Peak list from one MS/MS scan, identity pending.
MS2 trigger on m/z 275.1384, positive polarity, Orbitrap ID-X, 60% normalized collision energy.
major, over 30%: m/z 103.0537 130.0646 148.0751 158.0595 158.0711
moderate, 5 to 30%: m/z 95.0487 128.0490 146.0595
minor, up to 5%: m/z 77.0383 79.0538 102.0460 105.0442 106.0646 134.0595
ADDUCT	[M+H]+
FORMULA	C15H18N2O3
SMILES	CC(C)C(NC(=O)c1ccc2c(ccn2C)c1)C(=O)O
